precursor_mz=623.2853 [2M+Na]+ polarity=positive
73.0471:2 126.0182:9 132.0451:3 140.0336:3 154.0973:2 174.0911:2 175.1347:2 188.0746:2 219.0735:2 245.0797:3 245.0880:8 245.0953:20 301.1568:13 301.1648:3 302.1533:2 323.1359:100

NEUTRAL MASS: 300.1474
FORMULA: C17H20N2O3
FRAGMENTS: 323.1359 C17H20N2NaO3+, 126.0182 C5H4NO3+
GROUPS: amide, methoxy, benzene ring
SMILES: O=C(c1cc(OC)no1)N1c2ccccc2C(C)(C)CC1C
INSTRUMENT: Bruker timsTOF Pro 2
COLLISION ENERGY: 60 eV
CCS: 255.6
